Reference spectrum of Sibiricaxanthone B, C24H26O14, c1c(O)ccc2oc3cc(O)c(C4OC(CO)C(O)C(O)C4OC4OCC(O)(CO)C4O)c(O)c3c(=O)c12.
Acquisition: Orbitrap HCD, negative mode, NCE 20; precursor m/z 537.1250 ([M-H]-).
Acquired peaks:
537.125(100);267.029(8);387.071(6);315.050(4);285.039(3);405.081(2)
